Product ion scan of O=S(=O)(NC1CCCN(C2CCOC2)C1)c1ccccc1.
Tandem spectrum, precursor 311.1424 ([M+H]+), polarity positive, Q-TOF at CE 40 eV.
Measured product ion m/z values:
- (283.109 3)
- (214.101 3)
- (154.124 100)
- (141.001 6)
- (140.109 2)
- (126.092 63)
- (124.112 2)
- (111.105 29)
- (110.097 3)
- (100.076 4)
- (98.097 9)
- (96.081 20)
- (86.097 3)
- (84.081 66)
- (83.073 7)
- (82.065 5)
- (77.039 5)
- (72.081 4)
- (71.050 8)
- (70.065 3)
CCS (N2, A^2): 173.4
